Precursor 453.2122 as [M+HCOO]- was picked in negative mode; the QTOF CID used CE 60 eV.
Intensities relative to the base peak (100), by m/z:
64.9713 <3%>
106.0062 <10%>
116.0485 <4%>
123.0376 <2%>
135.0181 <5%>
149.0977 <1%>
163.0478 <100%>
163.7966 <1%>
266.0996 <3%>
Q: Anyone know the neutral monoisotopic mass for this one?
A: 408.2137
Q: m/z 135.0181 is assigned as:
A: C4H2F3N2-
Q: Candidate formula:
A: C21H27F3N4O
Q: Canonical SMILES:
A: CCn1cc(C(=O)NCC(c2ccccc2)N2CCC(C)CC2)c(C(F)(F)F)n1
Q: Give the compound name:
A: 1-ethyl-N-[2-(4-methylpiperidin-1-yl)-2-phenylethyl]-3-(trifluoromethyl)-1H-pyrazole-4-carboxamide
